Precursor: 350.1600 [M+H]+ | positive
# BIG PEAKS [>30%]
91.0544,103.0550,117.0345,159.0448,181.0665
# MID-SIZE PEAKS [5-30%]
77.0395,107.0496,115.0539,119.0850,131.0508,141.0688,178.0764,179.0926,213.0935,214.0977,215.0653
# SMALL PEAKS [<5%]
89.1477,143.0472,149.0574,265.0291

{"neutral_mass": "349.1525", "candidate_formulas": "C18H23NO6 (+0.5 ppm), C10H26F2N5O2PS (+4.1 ppm), C12H25F2NO8 (-6.0 ppm), C15H28Cl2F3N (-6.8 ppm); 55 CHNOPSFCl formulas within 10 ppm", "formula": "C18H23NO6", "fragments": "181.0665 C13H9O+, 159.0448 C10H7O2+, 117.0345 C8H5O+, 103.0550 C8H7+, 91.0544 C7H7+", "groups": "lactone; amide; phenol; methoxy; benzene ring", "smiles": "CONC(=O)CCC(C)=CCc1c(O)c2c(c(C)c1OC)COC2=O", "instrument": "Bruker timsTOF Pro 2", "collision_energy": "60 eV", "ccs": "185.8"}
